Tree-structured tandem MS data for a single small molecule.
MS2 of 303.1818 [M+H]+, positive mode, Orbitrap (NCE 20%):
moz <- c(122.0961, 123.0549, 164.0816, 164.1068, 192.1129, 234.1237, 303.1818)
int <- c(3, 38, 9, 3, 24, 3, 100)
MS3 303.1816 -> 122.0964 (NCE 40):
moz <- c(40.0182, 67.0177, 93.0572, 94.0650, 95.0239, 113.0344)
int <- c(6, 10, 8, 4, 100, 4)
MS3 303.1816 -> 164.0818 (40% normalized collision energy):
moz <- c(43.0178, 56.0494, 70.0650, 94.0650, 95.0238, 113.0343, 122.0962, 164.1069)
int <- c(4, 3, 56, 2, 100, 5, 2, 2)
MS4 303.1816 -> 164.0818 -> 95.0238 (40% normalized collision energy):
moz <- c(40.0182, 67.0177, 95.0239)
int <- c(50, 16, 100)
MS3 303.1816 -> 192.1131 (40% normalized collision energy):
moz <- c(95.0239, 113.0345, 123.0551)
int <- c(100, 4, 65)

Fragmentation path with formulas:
C16H23N4O2+ -(C8H11N3O2)-> C8H12N+
C16H23N4O2+ -(C8H13NO)-> C8H10N3O+ -(C4H7N)-> C4H3N2O+
C16H23N4O2+ -(C6H9NO)-> C10H14N3O+
Q: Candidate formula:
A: C16H22N4O2
Q: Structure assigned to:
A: 5-ETHYL-4-[1-(1-ETHYL-1H-PYRAZOLE-5-CARBONYL)PYRROLIDIN-2-YL]-3-METHYL-1,2-OXAZOLE
Q: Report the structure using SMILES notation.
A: CCc1onc(C)c1C1CCCN1C(=O)c1ccnn1CC
